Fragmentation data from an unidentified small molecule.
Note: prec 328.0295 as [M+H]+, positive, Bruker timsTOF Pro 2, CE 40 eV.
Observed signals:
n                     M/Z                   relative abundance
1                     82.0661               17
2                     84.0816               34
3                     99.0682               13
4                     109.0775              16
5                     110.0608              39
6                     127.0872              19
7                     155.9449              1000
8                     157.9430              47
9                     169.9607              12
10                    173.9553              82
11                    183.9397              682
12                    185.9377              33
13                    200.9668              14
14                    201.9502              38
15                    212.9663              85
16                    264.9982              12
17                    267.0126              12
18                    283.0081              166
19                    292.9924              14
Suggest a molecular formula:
C12H14BrN3O3
Top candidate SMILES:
NC(=O)C1(O)CCCN(C(=O)c2ccc(Br)cn2)C1
Identify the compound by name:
1-(5-bromopyridine-2-carbonyl)-3-hydroxypiperidine-3-carboxamide
